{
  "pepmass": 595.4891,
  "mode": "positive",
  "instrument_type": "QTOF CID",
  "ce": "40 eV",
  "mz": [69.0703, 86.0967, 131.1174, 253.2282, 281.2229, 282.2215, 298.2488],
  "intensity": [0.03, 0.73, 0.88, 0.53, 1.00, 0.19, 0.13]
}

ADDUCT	[2M+H]+
FORMULA	C16H31N3O2
PRECURSOR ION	C32H63N6O4+
FRAGMENTS	298.2488 C16H32N3O2+, 281.2229 C16H29N2O2+, 253.2282 C15H29N2O+, 131.1174 C6H15N2O+, 86.0967 C5H12N+
SMILES	CC(C)(C)C(NC(=O)NCC1CCCCCCC1)C(N)=O
